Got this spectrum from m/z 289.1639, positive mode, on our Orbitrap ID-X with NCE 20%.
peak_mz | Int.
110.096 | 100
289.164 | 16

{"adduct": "[M+H]+", "formula": "C13H19F3N4", "fragments": "110.096 C7H12N+", "rdbe": "5", "smiles": "FC(F)(F)c1cc(CNC2CCNC23CCC3)n(C)n1"}
